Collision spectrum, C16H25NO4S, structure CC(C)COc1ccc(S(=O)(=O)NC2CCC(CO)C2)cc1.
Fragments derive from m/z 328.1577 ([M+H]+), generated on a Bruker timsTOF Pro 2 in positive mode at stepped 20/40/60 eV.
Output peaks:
strong (>30%): 213.0589 156.9960 93.0335 230.0853
medium (5-30%): 81.0699 109.0286 328.1582 79.0543 215.0561 65.0387 98.0966 121.0399
Collision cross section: 181.5
